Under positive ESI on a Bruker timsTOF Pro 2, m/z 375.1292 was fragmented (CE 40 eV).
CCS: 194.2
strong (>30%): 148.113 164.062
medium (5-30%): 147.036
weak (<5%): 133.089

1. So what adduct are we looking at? [M+H]+
2. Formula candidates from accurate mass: C18H19FN4O2S (+1.7 ppm), C11H27N4O4PS2 (+2.1 ppm), C18H28ClO2PS (-4.5 ppm), C22H21ClF2O (-8.0 ppm); 120 CHNOPSFCl formulas within 10 ppm
3. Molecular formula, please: C18H19FN4O2S
4. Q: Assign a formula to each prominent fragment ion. 164.062 C8H7FN3+; 147.036 C8H4FN2+
5. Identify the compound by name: 4-{1-[(8-fluoroquinazolin-4-yl)amino]ethyl}-N,N-dimethylbenzene-1-sulfonamide
6. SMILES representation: S(=O)(=O)(c1ccc(C(C)Nc2ncnc3c(F)cccc23)cc1)N(C)C
